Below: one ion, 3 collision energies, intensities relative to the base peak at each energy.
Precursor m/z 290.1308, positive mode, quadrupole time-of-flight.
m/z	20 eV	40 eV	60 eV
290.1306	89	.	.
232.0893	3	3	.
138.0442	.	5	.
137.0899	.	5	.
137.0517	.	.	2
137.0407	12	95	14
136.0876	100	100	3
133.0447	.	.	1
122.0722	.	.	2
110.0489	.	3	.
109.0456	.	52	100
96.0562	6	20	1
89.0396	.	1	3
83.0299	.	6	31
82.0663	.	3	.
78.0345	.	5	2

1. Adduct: [M+H]+
2. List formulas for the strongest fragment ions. 137.0407 C8H6FO+; 109.0456 C7H6F+
3. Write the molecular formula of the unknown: C15H16FN3O2
4. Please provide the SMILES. Cc1ccc(C(=O)OCc2nnc(C)n2C2CC2)cc1F
5. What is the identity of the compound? (4-cyclopropyl-5-methyl-4H-1,2,4-triazol-3-yl)methyl 3-fluoro-4-methylbenzoate
